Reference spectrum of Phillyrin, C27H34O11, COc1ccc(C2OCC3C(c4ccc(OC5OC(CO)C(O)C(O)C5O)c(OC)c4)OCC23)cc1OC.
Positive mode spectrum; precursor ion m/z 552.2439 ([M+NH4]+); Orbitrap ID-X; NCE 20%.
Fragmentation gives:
| m/z | rel. int. |
|---|---|
| 175.0756 | 64 |
| 189.0913 | 84 |
| 205.0862 | 48 |
| 219.1020 | 53 |
| 235.0968 | 76 |
| 249.1124 | 82 |
| 337.1438 | 61 |
| 355.1544 | 100 |
